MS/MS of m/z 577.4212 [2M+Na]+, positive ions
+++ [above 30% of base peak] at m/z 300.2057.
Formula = C16H27N3O
Instrument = Bruker timsTOF Pro 2
Collision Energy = 40 eV
Ccs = 242.6
